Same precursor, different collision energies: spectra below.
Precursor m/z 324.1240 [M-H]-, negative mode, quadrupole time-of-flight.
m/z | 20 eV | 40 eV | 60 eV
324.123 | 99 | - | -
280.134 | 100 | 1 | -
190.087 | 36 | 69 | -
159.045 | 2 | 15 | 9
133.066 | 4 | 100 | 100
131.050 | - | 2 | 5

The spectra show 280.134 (C18H18NO2-) as the strongest signal at low energy, with 133.066 (C9H9O-) taking its place at high energy.
1. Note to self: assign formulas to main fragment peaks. 280.134 C18H18NO2-; 190.087 C11H12NO2-; 159.045 C10H7O2-; 133.066 C9H9O-
2. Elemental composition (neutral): C19H19NO4
3. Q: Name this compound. 4-{[1-(3,4-dihydro-2H-1-benzopyran-4-yl)-N-methylformamido]methyl}benzoic acid
4. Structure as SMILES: CN(Cc1ccc(C(=O)O)cc1)C(=O)C1CCOc2ccccc21
